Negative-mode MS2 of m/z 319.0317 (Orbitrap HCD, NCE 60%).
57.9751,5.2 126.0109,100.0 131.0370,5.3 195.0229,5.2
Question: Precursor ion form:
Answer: [M-H]-
Question: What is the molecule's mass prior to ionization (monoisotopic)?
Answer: 320.0386
Question: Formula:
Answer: C15H13ClN2O2S
Question: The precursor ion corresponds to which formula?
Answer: C15H12ClN2O2S-
Question: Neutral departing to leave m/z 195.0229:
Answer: C7H5Cl
Question: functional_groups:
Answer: aniline nitrogen; benzene ring; aryl chloride
Question: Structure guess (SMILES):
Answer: S=C(NCc1ccc2c(c1)OCO2)Nc1ccc(Cl)cc1
